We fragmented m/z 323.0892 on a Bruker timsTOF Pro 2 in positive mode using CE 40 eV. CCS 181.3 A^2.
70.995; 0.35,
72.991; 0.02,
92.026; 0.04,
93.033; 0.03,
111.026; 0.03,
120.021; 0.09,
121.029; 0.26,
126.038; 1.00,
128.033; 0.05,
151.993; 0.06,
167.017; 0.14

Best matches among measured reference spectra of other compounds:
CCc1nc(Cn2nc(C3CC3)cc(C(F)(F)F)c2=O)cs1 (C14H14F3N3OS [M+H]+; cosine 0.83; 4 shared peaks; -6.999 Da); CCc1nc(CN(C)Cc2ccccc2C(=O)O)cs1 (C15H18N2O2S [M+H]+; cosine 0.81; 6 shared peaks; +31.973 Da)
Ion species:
[M+H]+
Neutral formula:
C15H18N2O2S2
Which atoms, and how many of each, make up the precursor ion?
C15H19N2O2S2+
Determine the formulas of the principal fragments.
167.017 C8H7O2S+, 151.993 C7H4O2S+, 126.038 C6H8NS+, 111.026 C6H7S+
Compute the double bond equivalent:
8
Annotated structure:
c1(CN(C)C(=O)c2ccc(S(C)=O)cc2)csc(CC)n1
Compound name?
N-[(2-ethyl-1,3-thiazol-4-yl)methyl]-4-methanesulfinyl-N-methylbenzamide
